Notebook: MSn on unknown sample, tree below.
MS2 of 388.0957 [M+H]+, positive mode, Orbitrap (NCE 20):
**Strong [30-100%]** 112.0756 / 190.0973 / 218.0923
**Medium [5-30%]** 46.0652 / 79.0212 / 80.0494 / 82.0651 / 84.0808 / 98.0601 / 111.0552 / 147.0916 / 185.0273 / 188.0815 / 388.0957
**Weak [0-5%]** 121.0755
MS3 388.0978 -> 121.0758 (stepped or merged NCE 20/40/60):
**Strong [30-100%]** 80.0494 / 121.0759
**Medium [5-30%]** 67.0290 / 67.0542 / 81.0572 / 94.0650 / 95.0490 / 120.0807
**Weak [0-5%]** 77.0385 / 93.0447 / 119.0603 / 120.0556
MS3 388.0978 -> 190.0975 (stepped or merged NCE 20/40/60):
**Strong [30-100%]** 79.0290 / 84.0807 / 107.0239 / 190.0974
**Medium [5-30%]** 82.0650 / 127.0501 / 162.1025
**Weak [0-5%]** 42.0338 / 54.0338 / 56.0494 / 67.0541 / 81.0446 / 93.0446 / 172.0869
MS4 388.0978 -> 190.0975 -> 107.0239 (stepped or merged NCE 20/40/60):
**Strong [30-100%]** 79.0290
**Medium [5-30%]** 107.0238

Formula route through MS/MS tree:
C18H16ClFN5O2+ -(C11H7ClFN3O2)-> C7H9N2+
C18H16ClFN5O2+ -(C8H4ClFN2O)-> C10H12N3O+ -(C5H9N)-> C5H3N2O+
Formula	C18H15ClFN5O2
Smiles	Cc1nc(C#N)c(N2CCC(c3nc(-c4ccc(Cl)cc4F)no3)CC2)o1
